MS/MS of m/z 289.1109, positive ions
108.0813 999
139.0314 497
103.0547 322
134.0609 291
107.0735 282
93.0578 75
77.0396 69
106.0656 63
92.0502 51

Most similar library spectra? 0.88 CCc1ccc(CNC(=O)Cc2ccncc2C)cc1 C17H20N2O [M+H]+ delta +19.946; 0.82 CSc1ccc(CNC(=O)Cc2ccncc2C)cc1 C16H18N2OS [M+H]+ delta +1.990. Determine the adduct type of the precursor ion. [M+H]+. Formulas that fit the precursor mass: C16H17ClN2O (+2.4 ppm), C14H16N4OS (-3.0 ppm), C13H21ClN2OS (-9.3 ppm); 38 CHNOPSFCl formulas within 10 ppm. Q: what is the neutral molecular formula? C16H17ClN2O. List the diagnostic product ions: 77.0396 = phenyl. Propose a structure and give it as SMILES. Cc1cnccc1CC(=O)NC(C)c1ccccc1Cl. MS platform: Bruker timsTOF Pro 2. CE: 40 eV. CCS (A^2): 172.1.
